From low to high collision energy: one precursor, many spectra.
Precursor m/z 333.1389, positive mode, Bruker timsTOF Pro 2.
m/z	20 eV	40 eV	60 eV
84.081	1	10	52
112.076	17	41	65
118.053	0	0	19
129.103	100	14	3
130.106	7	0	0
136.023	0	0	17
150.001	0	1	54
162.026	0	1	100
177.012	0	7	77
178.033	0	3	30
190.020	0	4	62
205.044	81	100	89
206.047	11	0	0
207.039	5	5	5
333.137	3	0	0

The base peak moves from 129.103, C6H13N2O+, at the lowest energy to 162.026, C8H6N2S+, at the highest.
Q: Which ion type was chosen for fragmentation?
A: [M+H]+
Q: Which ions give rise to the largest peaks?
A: 205.044 C10H9N2OS+; 190.020 C9H6N2OS+; 177.012 C8H5N2OS+; 162.026 C8H6N2S+; 136.023 C7H6NS+; 129.103 C6H13N2O+; 118.053 C7H6N2+; 112.076 C6H10NO+
Q: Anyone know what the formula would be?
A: C16H20N4O2S
Q: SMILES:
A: CCc1ccc2nc(NC(=O)N3CCC(C(N)=O)CC3)sc2c1
